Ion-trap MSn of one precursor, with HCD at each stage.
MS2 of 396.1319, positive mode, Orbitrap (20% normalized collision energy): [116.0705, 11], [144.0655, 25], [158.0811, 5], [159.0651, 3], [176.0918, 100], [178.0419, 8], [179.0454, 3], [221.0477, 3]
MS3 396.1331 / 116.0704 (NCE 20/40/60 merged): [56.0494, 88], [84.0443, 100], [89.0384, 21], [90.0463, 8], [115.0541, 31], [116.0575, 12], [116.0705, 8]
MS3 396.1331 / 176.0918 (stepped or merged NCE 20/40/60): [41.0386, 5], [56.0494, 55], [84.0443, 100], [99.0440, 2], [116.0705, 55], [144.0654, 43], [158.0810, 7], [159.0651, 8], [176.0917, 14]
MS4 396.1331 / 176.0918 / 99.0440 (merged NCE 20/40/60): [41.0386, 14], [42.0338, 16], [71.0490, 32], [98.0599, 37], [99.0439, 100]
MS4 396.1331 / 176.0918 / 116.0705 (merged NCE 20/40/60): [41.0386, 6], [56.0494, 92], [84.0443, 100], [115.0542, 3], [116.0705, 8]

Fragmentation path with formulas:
C18H23ClN3O5+, minus C13H13ClN2O3 gives C5H10NO2+
C18H23ClN3O5+, minus C11H9ClN2O gives C7H14NO4+, minus C2H7NO2 gives C5H7O2+
C18H23ClN3O5+, minus C11H9ClN2O gives C7H14NO4+, minus C2H4O2 gives C5H10NO2+
- Ion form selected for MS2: [M+H]+
- Neutral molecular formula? C18H22ClN3O5
- Give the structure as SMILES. O(C)C(=O)CCC(NC(=O)NCCc1c[nH]c2ccc(Cl)cc12)C(=O)OC
